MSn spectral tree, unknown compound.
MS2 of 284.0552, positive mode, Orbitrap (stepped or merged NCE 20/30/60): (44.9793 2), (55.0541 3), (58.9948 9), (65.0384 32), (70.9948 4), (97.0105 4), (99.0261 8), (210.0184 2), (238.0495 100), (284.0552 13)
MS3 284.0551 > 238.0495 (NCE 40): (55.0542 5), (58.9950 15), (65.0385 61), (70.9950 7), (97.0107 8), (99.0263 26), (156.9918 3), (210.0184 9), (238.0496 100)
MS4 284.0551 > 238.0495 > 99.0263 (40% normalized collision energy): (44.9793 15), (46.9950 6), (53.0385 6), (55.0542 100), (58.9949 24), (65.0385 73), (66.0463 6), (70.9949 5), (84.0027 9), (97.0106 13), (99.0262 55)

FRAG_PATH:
C13H12F2NO2S+ -(CH2O2)-> C12H10F2NS+
- Anyone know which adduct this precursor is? [M+H]+
- Assigned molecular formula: C13H11F2NO2S
- Enter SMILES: CC(C)(C(=O)O)c1csc(-c2cc(F)ccc2F)n1
